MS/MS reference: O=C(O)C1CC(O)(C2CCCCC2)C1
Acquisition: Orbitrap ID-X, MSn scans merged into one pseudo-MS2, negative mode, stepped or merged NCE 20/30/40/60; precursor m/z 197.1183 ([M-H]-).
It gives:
65.0031 [3.9] <C4HO->
125.0968 [3.1] <C8H13O->
151.1125 [11.2] <C10H15O->
153.1281 [38.7] <C10H17O->
164.0839 [3.3] <C10H12O2->
179.1072 [12.4] <C11H15O2->
197.1175 [100.0] <C11H17O3->
